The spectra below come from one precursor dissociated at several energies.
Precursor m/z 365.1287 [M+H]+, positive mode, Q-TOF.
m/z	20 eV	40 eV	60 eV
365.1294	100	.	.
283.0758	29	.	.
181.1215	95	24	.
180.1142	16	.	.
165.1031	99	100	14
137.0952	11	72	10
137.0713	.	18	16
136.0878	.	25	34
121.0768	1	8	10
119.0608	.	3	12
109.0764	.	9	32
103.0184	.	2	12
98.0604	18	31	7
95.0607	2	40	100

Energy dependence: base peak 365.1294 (C16H21N4O4S+) at low CE -> 95.0607 (C5H7N2+) at high CE.
{"fragments": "283.0758 C12H15N2O4S+; 180.1142 C9H14N3O+; 165.1031 C9H13N2O+; 137.0713 C7H9N2O+; 136.0878 C7H10N3+; 121.0768 C7H9N2+; 119.0608 C7H7N2+; 109.0764 C6H9N2+", "formula": "C16H20N4O4S", "smiles": "Cn1cc(C2OCCCC2NS(=O)(=O)c2cccc(C(N)=O)c2)cn1", "name": "3-{[(2R,3S)-2-(1-methyl-1H-pyrazol-4-yl)oxan-3-yl]sulfamoyl}benzamide"}
